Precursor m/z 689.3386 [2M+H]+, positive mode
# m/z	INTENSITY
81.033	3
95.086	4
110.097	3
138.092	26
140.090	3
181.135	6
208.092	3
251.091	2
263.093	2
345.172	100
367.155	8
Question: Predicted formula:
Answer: C18H21FN4O2
Question: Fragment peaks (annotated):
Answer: 345.172 C18H22FN4O2+, 95.086 C7H11+, 81.033 C5H5O+
Question: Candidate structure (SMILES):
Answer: CC(NC(=O)N1CC2C(C1)C2(C)C)c1nc(-c2cccc(F)c2)no1
Question: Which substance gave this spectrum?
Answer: N-{1-[3-(3-fluorophenyl)-1,2,4-oxadiazol-5-yl]ethyl}-6,6-dimethyl-3-azabicyclo[3.1.0]hexane-3-carboxamide
Question: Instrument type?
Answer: Bruker timsTOF Pro 2
Question: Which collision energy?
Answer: 40 eV
Question: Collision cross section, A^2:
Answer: 255.7
